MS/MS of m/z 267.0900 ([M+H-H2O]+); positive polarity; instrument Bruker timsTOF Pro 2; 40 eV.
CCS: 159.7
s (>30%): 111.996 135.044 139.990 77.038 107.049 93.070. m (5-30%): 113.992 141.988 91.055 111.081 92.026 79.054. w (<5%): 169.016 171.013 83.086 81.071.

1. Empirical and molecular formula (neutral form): C13H17ClN2O3
2. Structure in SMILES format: CC(C)CC(CNC(=O)c1ccc(Cl)cn1)C(=O)O
